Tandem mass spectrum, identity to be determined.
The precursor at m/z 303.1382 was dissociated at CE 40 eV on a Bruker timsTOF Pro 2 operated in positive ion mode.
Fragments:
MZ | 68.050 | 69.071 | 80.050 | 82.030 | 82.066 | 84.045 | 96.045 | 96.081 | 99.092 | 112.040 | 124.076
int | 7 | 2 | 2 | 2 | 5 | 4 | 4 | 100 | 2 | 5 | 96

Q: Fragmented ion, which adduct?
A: [M+H]+
Q: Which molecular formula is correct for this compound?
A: C13H22N2O4S
Q: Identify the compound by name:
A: N-(1-cyclopropyl-5-oxopyrrolidin-3-yl)-2-(2-methylpropane-2-sulfonyl)acetamide
Q: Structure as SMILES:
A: CC(C)(C)S(=O)(=O)CC(=O)NC1CC(=O)N(C2CC2)C1
